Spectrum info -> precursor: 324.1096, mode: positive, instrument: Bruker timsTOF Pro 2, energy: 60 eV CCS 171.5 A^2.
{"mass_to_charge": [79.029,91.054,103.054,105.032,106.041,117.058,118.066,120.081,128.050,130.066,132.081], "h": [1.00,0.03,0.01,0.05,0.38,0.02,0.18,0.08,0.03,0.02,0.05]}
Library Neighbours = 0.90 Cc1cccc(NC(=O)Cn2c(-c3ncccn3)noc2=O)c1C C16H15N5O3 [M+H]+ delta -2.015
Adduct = [M+H]+
Neutral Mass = 323.1018
Candidate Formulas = C16H13N5O3 (+1.5 ppm), C8H14F5N5O3 (+2.0 ppm), C9H18FN7OS2 (+7.7 ppm); 55 CHNOPSFCl formulas within 10 ppm
Formula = C16H13N5O3
Smiles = O=C(Cn1c(-c2ncccn2)noc1=O)N1CCc2ccccc21
Name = 4-[2-(2,3-dihydro-1H-indol-1-yl)-2-oxoethyl]-3-(pyrimidin-2-yl)-4,5-dihydro-1,2,4-oxadiazol-5-one
